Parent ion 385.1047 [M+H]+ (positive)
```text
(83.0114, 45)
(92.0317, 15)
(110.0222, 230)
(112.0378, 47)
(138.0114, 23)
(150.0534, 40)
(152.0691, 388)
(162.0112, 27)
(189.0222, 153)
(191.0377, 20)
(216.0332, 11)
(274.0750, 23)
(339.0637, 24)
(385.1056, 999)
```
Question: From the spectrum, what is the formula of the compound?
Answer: C17H16ClF3N4O
Question: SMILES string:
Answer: c1cc(-c2nccc(C(=O)NC3CCN(CC(F)(F)F)C3)n2)ccc1Cl
Question: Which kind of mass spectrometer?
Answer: Bruker timsTOF Pro 2
Question: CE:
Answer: stepped 20/40/60 eV
Question: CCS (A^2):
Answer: 192.0
